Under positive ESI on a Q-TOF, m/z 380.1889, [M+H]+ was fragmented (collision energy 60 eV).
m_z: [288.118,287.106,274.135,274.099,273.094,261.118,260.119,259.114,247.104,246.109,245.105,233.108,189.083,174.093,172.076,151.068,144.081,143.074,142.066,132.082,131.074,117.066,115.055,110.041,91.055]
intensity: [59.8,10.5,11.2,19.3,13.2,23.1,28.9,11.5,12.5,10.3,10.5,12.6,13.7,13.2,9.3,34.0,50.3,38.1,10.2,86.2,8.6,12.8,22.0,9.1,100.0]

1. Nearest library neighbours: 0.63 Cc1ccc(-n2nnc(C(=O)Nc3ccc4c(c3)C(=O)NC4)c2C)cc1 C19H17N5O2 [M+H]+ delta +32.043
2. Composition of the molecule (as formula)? C21H22FN5O
3. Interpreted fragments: 274.099 C17H12N3O+; 261.118 C13H14FN4O+; 151.068 C8H8FN2+
4. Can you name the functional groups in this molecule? amide, aniline nitrogen, benzene ring, aryl fluoride
5. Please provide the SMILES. Cc1ccc(-n2nnc(C(=O)N3CCCN(C)c4ccc(F)cc43)c2C)cc1
